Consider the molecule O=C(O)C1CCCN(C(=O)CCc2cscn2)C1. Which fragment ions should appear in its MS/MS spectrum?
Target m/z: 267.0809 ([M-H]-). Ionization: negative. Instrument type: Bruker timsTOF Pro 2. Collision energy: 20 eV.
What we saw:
267.082 (100), 223.092 (57), 196.080 (22), 155.027 (3), 128.071 (95), 112.022 (7)
CCS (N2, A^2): 160.2
